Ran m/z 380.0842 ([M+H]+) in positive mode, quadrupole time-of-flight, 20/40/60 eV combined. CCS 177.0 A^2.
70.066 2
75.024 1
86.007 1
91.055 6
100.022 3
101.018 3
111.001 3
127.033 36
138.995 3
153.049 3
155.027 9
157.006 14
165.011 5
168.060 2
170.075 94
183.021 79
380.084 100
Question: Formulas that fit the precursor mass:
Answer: C17H16Cl2FN5 (+0.6 ppm), C11H21F3N3O2PS2 (+1.1 ppm), C17H18ClN3O3S (+3.1 ppm), C9H22ClN5O5S2 (+4.8 ppm); 148 CHNOPSFCl formulas within 10 ppm
Question: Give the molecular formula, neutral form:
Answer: C17H18ClN3O3S
Question: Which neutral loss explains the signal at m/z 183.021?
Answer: C8H11N3OS
Question: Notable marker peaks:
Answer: 91.055 = benzyl/tropylium
Question: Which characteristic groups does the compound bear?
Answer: amide; benzene ring; piperazine; thiazole; aryl chloride
Question: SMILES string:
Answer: O=C(Cc1cc(Cl)c2c(c1)OCCO2)N1CCN(c2nccs2)CC1
Question: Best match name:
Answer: 2-(8-chloro-2,3-dihydro-1,4-benzodioxin-6-yl)-1-[4-(1,3-thiazol-2-yl)piperazin-1-yl]ethan-1-one
